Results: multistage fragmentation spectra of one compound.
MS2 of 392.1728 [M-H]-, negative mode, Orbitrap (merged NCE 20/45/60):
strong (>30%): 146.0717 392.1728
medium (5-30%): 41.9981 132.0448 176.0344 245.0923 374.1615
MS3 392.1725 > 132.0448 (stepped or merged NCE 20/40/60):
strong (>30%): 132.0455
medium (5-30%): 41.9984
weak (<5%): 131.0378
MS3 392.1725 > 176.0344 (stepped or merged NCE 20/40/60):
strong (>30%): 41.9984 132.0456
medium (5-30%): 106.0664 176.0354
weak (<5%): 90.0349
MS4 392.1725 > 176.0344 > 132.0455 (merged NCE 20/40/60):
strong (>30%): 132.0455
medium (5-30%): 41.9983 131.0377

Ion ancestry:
C21H22N5O3- -(C13H16N4O2)-> C8H6NO-
Deduce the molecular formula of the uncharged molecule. C21H23N5O3. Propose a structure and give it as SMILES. Cc1c(NC(=O)c2cnc3c(c2)c(C)nn3C)cccc1C(=O)N1CCOCC1.
